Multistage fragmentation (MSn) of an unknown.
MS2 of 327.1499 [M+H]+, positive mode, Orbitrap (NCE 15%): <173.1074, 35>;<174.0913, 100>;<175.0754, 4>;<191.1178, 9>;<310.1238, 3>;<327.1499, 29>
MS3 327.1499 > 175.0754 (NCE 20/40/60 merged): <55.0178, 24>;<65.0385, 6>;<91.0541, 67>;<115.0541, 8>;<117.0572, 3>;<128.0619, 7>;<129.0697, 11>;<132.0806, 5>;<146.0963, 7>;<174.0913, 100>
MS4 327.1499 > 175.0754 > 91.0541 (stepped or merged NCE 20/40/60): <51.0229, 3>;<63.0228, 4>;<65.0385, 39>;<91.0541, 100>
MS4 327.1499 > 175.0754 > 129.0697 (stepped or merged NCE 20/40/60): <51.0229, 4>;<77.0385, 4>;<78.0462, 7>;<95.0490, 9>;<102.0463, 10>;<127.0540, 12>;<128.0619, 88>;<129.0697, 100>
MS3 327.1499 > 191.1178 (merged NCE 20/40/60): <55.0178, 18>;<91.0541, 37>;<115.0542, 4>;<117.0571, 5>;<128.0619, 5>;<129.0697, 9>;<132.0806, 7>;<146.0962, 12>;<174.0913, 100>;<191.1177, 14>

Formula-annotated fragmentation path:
C19H20FN2O2+ -(C8H5FO)-> C11H15N2O+
- Assigned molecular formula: C19H19FN2O2
- Report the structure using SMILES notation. O=C(Cc1cccc(F)c1)NC1CCC(=O)NC1c1ccccc1
